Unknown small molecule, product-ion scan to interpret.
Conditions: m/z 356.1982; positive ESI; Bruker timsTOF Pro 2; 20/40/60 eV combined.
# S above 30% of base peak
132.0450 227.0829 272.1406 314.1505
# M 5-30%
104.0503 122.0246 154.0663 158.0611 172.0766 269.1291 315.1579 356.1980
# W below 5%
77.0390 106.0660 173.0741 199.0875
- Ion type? [M+H]+
- Top-ranked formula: C20H25N3O3
- What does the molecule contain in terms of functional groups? amide; benzene ring; pyridine
- Can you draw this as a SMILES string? CCN(Cc1cccc(NC(=O)c2ccc(OC(C)C)nc2)c1)C(C)=O
